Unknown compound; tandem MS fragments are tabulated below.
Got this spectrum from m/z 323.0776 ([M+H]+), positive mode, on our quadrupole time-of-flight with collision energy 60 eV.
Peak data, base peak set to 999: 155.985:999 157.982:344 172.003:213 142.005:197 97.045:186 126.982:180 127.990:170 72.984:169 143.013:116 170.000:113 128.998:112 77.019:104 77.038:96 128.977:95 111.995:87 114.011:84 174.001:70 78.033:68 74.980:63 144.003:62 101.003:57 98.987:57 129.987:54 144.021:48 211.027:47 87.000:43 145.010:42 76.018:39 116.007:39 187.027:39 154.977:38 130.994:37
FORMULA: C13H14ClF3N2O2
SMILES: COc1ncc(C(=O)NC(C)(C2CC2)C(F)(F)F)cc1Cl
